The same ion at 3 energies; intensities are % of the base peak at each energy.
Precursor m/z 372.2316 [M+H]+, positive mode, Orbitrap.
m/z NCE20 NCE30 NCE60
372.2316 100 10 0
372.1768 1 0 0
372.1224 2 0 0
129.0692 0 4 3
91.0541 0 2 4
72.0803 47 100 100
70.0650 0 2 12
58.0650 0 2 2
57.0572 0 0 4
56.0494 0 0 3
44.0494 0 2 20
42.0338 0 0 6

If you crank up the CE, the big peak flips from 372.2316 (C26H30NO+) to 72.0803 (C4H10N+).
Molecular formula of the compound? C26H29NO. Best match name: tamoxifen. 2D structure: CCC(=C(c1ccccc1)c1ccc(OCCN(C)C)cc1)c1ccccc1. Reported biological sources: Streptomyces nigra, Aspergillus sclerotiorum.
